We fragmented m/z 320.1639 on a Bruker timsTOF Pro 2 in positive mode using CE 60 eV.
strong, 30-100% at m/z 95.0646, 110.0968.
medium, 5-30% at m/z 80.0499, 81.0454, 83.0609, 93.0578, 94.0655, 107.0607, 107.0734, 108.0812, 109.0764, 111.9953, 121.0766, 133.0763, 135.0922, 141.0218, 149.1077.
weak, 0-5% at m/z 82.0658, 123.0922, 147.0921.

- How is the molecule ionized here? [M+H]+
- Empirical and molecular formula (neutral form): C16H22ClN5
- Compound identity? 5-chloro-N-{[(2R,3S)-1-methyl-2-(1-methyl-1H-imidazol-5-yl)piperidin-3-yl]methyl}pyridin-2-amine
- What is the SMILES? CN1CCCC(CNc2ccc(Cl)cn2)C1c1cncn1C
